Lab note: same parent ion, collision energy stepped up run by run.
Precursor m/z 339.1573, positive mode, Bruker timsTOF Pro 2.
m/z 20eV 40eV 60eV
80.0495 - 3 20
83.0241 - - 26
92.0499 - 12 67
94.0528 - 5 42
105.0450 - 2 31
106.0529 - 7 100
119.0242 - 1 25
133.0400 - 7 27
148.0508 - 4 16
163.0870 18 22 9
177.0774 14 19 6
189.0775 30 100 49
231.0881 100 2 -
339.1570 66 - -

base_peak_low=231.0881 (C11H11N4O2+); base_peak_high=106.0529 (C6H6N2+)
1. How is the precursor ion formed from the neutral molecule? [M+H]+
2. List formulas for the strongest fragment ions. 231.0881 C11H11N4O2+, 189.0775 C9H9N4O+, 177.0774 C8H9N4O+, 163.0870 C9H11N2O+, 148.0508 C7H6N3O+, 133.0400 C7H5N2O+, 106.0529 C6H6N2+, 105.0450 C6H5N2+
3. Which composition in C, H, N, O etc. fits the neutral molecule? C17H18N6O2
4. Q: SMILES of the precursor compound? Cc1noc(-c2cccnc2NCCC(=O)NCc2ccncc2)n1
